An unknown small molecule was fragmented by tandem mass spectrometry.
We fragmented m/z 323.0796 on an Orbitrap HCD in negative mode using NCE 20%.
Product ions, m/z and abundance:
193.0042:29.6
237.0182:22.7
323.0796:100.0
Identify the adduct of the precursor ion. [M-H]-. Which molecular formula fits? C15H17ClN2O4. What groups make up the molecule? imide; methoxy; tertiary amine; benzene ring; morpholine; aryl chloride. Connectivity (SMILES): COc1ccc(N2C(=O)CC(N3CCOCC3)C2=O)cc1Cl.
